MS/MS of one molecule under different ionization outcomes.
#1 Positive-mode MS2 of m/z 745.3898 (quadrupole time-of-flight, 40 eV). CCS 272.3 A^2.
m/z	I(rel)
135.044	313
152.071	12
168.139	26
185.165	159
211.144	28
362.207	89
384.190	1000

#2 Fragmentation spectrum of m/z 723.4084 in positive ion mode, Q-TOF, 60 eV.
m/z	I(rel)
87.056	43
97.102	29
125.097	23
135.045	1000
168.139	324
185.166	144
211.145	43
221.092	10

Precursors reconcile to 361.2003 from 745.3898 as [2M+Na]+, 361.2006 from 723.4084 as [2M+H]+.
1. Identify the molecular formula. C19H27N3O4
2. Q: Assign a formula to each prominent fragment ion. from the [2M+H]+ precursor, 211.145 C11H19N2O2+; 185.166 C10H21N2O+; 168.139 C10H18NO+; 135.045 C8H7O2+; 87.056 C3H7N2O+
3. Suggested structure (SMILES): O=C(CC1CCCCC1)NCCNC(=O)NCc1ccc2c(c1)OCO2
